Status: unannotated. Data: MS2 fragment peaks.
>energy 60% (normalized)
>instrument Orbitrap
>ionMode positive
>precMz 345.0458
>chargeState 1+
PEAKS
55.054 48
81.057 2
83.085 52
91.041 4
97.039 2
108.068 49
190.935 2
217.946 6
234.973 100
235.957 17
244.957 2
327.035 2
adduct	[M+H]+
precursor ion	C13H18IN2O+
formula	C13H17IN2O
groups	amide; pyridine
smiles	C1(C(=O)Nc2ccc(I)c(C)n2)CCCCC1
